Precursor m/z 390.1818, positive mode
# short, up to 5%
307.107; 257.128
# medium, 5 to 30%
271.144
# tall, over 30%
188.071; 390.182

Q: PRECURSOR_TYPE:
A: [M+H]+
Q: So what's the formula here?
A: C23H23N3O3
Q: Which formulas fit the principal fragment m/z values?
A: 271.144 C16H19N2O2+; 257.128 C15H17N2O2+; 188.071 C11H10NO2+
Q: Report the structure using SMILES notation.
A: O=C1CCCN1c1cccc(C(=O)N2CCCCC2c2nc3ccccc3o2)c1
Q: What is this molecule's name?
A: 1-{3-[2-(1,3-benzoxazol-2-yl)piperidine-1-carbonyl]phenyl}pyrrolidin-2-one
Q: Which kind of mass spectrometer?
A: Bruker timsTOF Pro 2
Q: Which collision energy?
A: 20 eV
Q: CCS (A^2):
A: 191.7
